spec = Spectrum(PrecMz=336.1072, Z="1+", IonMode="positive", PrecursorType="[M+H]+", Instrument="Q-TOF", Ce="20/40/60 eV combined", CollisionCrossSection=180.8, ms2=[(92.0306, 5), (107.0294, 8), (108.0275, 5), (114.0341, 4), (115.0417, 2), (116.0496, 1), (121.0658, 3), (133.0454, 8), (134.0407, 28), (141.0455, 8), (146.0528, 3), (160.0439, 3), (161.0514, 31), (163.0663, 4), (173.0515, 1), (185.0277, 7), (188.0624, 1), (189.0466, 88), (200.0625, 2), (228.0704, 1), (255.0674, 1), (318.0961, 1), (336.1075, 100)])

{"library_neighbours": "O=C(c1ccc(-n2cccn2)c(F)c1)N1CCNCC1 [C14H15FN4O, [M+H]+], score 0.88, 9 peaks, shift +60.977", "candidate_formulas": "C15H12F3N5O (+1.6 ppm), C17H13N5O3 (-5.7 ppm), C12H22ClF3NO2P (-8.8 ppm), C13H22Cl2F3NO (-9.3 ppm); 71 CHNOPSFCl formulas within 10 ppm", "formula": "C15H12F3N5O", "fragments": "189.0466 C10H6FN2O+; 163.0663 C9H8FN2+; 161.0514 C9H6FN2+; 141.0455 C6H6FN2O+; 107.0294 C7H4F+", "smiles": "O=C(Nc1cnn(CC(F)F)c1)c1ccc(-n2cccn2)c(F)c1"}
